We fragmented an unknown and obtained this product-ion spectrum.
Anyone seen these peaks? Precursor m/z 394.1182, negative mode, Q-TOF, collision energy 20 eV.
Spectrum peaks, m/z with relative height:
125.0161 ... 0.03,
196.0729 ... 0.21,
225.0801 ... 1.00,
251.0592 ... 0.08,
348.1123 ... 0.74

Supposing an [M+HCOO]- ion, M works out to 394.1182 - 44.9982 = 349.1200 Da.
Accurate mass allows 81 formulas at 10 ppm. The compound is C17H20ClN3O3 (+1.9 ppm, 9 rings plus double bonds).
What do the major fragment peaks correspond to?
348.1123 C17H19ClN3O3-, loss of formic acid from the adduct (CH2O2)
251.0592 C12H12ClN2O2-, loss of C6H9NO3
225.0801 C11H14ClN2O-, loss of C7H7NO4
196.0729 C8H10N3O3-, loss of C10H11ClO2
125.0161 C7H6Cl-, loss of C11H15N3O5
Assign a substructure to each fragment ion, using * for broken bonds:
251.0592 *C(=O)NCC(=O)NC(C)Cc1cccc(Cl)c1
225.0801 *NCC(=O)NC(C)Cc1cccc(Cl)c1
196.0729 *NC(=O)CNC(=O)NCc1ccco1
125.0161 *Cc1cccc(Cl)c1
So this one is N-[1-(3-chlorophenyl)propan-2-yl]-2-({[(furan-2-yl)methyl]carbamoyl}amino)acetamide, C17H20ClN3O3, with SMILES CC(Cc1cccc(Cl)c1)NC(=O)CNC(=O)NCc1ccco1.
